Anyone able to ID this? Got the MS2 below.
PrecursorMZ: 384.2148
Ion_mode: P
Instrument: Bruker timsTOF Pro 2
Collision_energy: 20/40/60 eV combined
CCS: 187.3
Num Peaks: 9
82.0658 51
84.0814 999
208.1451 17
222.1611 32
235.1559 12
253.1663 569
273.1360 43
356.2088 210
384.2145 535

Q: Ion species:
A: [M+H]+
Q: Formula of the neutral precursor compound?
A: C19H25N7O2
Q: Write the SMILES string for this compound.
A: c1ccc(-c2nnn(CC(=O)N3CCN(C(=O)C4CCCN4C)CC3)n2)cc1
Q: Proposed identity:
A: 1-[4-(1-methylpyrrolidine-2-carbonyl)piperazin-1-yl]-2-(5-phenyl-2H-1,2,3,4-tetrazol-2-yl)ethan-1-one
